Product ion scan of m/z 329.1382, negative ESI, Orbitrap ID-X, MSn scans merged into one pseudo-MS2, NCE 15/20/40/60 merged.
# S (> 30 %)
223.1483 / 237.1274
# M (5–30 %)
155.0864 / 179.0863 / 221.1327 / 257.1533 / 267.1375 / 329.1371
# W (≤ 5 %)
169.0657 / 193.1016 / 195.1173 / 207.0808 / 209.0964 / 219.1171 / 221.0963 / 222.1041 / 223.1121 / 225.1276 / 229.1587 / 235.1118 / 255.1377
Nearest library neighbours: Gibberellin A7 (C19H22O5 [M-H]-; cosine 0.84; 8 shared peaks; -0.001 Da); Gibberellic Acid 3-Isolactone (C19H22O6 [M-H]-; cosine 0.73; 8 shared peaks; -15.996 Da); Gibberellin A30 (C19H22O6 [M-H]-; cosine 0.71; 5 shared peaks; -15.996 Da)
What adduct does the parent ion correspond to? [M-H]-
Which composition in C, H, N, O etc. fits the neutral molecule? C19H22O5
What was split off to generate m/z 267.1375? CH2O3
Identity: 13-Deoxy-Isogibberellic acid
Putative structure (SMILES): C=C1CC23CC1CCC2C1=CC2OC(=O)C(C)(C2O)C1C3C(=O)O
Taxonomic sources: Spinacia oleracea
